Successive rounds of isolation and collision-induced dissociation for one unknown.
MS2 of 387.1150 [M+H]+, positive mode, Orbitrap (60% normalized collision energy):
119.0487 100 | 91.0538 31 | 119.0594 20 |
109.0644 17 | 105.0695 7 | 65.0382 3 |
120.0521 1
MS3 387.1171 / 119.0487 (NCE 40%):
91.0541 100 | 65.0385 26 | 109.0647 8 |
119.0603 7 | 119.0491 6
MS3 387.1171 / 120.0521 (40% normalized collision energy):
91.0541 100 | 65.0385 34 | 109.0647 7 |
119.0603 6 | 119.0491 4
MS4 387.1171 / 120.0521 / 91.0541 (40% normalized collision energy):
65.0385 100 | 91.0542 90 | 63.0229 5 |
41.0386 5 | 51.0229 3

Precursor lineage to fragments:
C23H19N2O2S+, minus C15H12N2OS gives C8H7O+
1. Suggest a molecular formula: C23H18N2O2S
2. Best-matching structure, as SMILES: Cc1ccc(C(=O)CSc2nccn(-c3cccc4ccccc34)c2=O)cc1
